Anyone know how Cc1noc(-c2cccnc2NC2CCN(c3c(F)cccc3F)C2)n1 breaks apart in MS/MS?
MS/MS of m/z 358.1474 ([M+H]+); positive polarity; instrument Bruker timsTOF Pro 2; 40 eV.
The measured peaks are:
{358.1478, 250} [C18H18F2N5O+]
{229.1093, 130} [C12H13N4O+]
{201.0778, 999} [C10H9N4O+]
{182.0784, 512} [C10H10F2N+]
{160.0510, 101} [C8H6N3O+]
{142.0469, 220} [C7H6F2N+]
{140.0312, 483} [C7H4F2N+]
{118.0527, 99}
Collision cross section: 180.5
